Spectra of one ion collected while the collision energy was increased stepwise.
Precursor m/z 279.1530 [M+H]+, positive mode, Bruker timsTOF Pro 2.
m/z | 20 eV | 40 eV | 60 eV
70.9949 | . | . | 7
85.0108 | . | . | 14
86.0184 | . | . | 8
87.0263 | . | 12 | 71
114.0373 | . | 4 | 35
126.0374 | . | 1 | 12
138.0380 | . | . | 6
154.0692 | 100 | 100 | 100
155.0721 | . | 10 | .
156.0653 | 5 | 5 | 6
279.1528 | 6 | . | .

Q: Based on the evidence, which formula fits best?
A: C15H22N2OS
Q: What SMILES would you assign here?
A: C(C(=O)NC(C)(C)c1nc(C)c(C)s1)C1C=CCC1
Q: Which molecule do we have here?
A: 2-(cyclopent-2-en-1-yl)-N-[2-(4,5-dimethyl-1,3-thiazol-2-yl)propan-2-yl]acetamide
